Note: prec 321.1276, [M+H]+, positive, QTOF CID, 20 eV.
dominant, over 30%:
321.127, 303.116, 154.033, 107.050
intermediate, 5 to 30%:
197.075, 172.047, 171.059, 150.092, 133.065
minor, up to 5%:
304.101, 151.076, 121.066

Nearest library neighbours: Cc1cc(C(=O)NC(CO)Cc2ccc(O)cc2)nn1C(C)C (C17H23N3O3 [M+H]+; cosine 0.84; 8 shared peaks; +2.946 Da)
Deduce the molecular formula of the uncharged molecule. C16H20N2O3S
Precursor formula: C16H21N2O3S+
Peak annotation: 303.116 C16H19N2O2S+, 171.059 C7H11N2OS+, 154.033 C7H8NOS+, 150.092 C9H12NO+, 107.050 C7H7O+
Any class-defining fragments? 107.050 = hydroxybenzyl
Structure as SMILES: CC(C)c1nc(C(=O)NC(CO)Cc2ccc(O)cc2)cs1
